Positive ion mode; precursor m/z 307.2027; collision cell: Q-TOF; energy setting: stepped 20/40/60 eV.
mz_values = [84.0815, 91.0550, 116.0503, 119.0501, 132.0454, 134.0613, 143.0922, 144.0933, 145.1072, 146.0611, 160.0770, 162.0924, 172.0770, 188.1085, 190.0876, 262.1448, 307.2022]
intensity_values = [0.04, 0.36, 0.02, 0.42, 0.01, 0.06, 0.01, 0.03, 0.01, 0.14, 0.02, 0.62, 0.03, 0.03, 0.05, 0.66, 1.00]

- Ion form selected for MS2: [M+H]+
- Calc. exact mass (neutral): 306.1943
- Suggest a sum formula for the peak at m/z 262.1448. C15H20NO3+
- What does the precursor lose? C2H7N (dimethylamine or ethylamine) to 262.1448
- Provide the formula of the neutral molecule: C17H26N2O3
- Count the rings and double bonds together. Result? 6
- Which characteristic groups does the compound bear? amide; alcohol; tertiary amine; benzene ring; morpholine
- Give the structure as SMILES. CN(C)C(=O)c1ccccc1CN1CC(CO)OC(C)(C)C1
